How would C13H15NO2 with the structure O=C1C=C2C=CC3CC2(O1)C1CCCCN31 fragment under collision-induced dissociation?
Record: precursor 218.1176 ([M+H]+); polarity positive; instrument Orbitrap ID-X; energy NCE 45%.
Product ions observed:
55.0540 3
56.0493 7
68.0492 3
82.0649 100
83.0727 11
84.0805 78
129.0697 5
218.1181 9
